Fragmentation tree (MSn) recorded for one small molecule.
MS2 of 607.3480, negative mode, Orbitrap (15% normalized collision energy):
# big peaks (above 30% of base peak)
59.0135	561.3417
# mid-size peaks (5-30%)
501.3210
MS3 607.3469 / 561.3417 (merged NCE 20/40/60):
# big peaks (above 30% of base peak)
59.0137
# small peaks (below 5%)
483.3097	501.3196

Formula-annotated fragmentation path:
C33H51O10-, minus CH2O2 gives C32H49O8-
Q: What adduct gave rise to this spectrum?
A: [M+HCOO]-
Q: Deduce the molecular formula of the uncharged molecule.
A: C32H50O8
Q: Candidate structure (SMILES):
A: CC(=O)OC(C)(C)CCC(=O)C(C)(O)C1C(O)CC2(C)C3CC=C4C(CC(O)C(O)C4(C)C)C3(C)C(=O)CC12C
Q: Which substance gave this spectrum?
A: Cucurbitacin IIa
Q: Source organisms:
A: Hemsleya pengxianensis, Hemsleya graciliflora, Hemsleya chinensis
